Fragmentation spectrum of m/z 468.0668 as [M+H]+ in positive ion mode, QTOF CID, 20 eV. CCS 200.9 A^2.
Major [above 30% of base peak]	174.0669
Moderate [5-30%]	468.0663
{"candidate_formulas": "C23H18NO6PS (+0.6 ppm), C17H9F4N7O5 (-1.3 ppm), C19H19Cl2N5O3S (+2.1 ppm), C12H21ClF6N3O3PS (-8.3 ppm), C26H12F2N3O2P (-8.6 ppm); 399 CHNOPSFCl formulas within 10 ppm", "formula": "C19H19Cl2N5O3S", "fragments": "174.0669 C9H8N3O+", "groups": "amide, sulfonamide, benzene ring, piperazine, pyrazole, pyrimidine, aryl chloride", "smiles": "Cc1cc(C)n2ncc(C(=O)N3CCN(S(=O)(=O)c4c(Cl)cccc4Cl)CC3)c2n1"}
